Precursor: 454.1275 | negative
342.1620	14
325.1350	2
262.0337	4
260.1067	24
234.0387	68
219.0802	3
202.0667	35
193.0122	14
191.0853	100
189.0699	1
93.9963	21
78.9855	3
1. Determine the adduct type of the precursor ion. [M-H]-
2. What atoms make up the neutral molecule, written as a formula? C20H26FN3O4S2
3. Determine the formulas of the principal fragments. 342.1620 C19H21FN3O2-; 260.1067 C10H18N3O3S-; 219.0802 C8H15N2O3S-; 191.0853 C7H15N2O2S-; 93.9963 CH4NO2S-
4. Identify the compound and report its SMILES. C1CCCC(CNS(C)(=O)=O)N1C(=O)C1CSC2(c3ccc(F)cc3)CCC(=O)N12
5. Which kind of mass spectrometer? Orbitrap ID-X
6. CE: 30% (normalized)
